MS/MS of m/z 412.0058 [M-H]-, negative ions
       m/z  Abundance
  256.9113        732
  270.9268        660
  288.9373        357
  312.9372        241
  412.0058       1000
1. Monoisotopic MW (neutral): 413.0142
2. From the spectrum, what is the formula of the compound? C16H17BrClN3O3
3. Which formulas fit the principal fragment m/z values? 312.9372 C11H7BrClN2O2-, 270.9268 C9H5BrClN2O-, 256.9113 C8H3BrClN2O-
4. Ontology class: Diazanaphthalenes / Benzodiazines
5. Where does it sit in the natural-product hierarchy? Alkaloids; Anthranilic acid alkaloids
6. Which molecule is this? Halofuginone
7. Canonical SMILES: O=C(CC1NCCCC1O)Cn1cnc2cc(Br)c(Cl)cc2c1=O
8. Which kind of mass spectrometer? Orbitrap ID-X
9. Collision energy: NCE 20%
